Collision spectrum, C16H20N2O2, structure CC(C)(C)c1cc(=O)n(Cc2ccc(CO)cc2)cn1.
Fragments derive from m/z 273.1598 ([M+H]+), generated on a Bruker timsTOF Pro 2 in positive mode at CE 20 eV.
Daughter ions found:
#,m/e,Int.
1,273.161,0.20
2,153.103,1.00
3,121.065,0.65
4,93.071,0.11
5,91.055,0.03
6,77.039,0.02
